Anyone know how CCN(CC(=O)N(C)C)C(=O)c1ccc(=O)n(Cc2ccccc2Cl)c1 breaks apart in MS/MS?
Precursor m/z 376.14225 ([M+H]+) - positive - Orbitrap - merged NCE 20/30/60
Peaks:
tall: [125.01507 [C7H6Cl+]; 246.03193 [C13H9ClNO2+]]
medium: [331.08499 [C17H16ClN2O3+]]
short: [122.02347 [C6H4NO2+]; 207.07671 [C10H11N2O3+]; 376.14271 [C19H23ClN3O3+]]
